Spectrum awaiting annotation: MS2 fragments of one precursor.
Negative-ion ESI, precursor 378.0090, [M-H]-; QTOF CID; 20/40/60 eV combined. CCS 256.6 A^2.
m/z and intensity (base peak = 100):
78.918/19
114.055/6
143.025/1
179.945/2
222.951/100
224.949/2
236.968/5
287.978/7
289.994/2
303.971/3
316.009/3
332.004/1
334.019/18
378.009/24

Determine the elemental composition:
C15H14BrN3O4
Hydrogen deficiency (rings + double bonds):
10
Identify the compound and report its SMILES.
O=C(O)C1CCCN1C(=O)Cn1cnc2ccc(Br)cc2c1=O
